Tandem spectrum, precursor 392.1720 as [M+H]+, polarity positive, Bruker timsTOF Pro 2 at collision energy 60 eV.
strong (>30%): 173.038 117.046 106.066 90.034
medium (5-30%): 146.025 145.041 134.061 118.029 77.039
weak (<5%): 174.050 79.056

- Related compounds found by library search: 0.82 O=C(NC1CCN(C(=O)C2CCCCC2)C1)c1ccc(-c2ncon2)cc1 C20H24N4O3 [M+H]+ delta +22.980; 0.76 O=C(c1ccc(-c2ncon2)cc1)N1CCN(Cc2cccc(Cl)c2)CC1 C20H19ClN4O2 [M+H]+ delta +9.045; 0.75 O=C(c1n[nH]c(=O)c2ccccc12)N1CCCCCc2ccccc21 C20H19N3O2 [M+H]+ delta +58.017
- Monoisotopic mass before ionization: 391.1644
- Candidate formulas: C21H21N5O3 (+0.7 ppm), C15H27Cl2N7O (-1.8 ppm), C21H29NO2S2 (+1.9 ppm), C18H28ClF2N3S (-3.4 ppm), C13H26ClN9OS (-5.7 ppm); 99 CHNOPSFCl formulas within 10 ppm
- Anyone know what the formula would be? C21H21N5O3
- 2D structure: NC(=O)c1ccc(CN2CCN(C(=O)c3ccc(-c4ncon4)cc3)CC2)cc1
- Known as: 4-({4-[4-(1,2,4-oxadiazol-3-yl)benzoyl]piperazin-1-yl}methyl)benzamide
